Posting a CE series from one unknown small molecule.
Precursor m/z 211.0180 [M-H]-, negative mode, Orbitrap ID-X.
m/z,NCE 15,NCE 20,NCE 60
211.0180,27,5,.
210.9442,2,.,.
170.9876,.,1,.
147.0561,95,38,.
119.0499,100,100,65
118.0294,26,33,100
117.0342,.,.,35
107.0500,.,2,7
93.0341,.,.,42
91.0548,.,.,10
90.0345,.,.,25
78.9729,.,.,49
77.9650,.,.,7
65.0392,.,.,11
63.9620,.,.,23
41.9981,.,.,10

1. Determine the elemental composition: C8H8N2O3S
2. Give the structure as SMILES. NS(=O)(=O)Cc1noc2ccccc12
3. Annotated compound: zonisamide
